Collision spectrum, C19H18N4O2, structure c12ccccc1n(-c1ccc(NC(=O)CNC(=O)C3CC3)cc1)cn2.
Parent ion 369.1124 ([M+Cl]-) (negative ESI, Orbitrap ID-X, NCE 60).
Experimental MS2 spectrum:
124.0402 10 C6H6NO2-
181.0772 6
207.0804 7
208.0882 100 C13H10N3-
